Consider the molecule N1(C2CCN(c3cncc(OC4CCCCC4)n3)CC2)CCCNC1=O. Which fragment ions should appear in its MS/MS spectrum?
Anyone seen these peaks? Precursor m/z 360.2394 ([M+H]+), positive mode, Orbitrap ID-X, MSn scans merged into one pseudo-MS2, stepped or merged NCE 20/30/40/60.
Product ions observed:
55.0542; 16
67.0290; 25
113.0345; 19
124.0505; 94
150.0662; 19
178.0976; 83
278.1613; 100
360.2388; 33
